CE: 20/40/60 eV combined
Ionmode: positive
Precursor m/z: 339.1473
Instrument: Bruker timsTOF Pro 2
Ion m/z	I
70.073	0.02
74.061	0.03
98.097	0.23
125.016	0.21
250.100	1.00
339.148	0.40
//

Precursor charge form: [M+H]+. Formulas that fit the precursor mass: C9H23N8O2PS (-0.6 ppm), C17H23ClN2O3 (+0.9 ppm), C13H21F3N4OS (+3.6 ppm), C17H26Cl2F2 (+6.1 ppm); 51 CHNOPSFCl formulas within 10 ppm. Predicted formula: C17H23ClN2O3. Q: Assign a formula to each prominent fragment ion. 250.100 C14H17ClNO+; 125.016 C7H6Cl+; 98.097 C6H12N+. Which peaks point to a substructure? 125.016 = chlorobenzyl. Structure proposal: CN(CC(=O)O)C1CCCN(C(=O)Cc2ccc(Cl)cc2)CC1. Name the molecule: 2-({1-[2-(4-chlorophenyl)acetyl]azepan-4-yl}(methyl)amino)acetic acid.
